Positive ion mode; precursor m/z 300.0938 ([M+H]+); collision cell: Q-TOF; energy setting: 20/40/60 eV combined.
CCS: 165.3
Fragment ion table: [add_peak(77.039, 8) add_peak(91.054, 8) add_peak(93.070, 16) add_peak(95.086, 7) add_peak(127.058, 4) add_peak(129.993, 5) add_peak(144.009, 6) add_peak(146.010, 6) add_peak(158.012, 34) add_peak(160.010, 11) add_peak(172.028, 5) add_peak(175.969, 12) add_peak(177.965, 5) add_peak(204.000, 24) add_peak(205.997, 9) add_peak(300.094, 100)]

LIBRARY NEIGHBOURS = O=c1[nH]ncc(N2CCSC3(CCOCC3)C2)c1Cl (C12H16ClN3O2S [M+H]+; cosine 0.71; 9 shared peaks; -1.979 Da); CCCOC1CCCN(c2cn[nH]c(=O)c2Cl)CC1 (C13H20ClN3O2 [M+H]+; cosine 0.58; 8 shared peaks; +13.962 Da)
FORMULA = C13H18ClN3OS
FRAGMENTS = 204.000 C6H7ClN3OS+, 172.028 C6H7ClN3O+, 158.012 C5H5ClN3O+, 146.010 C4H5ClN3O+, 129.993 C4H3ClN2O+, 95.086 C7H11+, 93.070 C7H9+, 91.054 C7H7+
SMILES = O=c1[nH]ncc(N2CCSC3(CCCCC3)C2)c1Cl
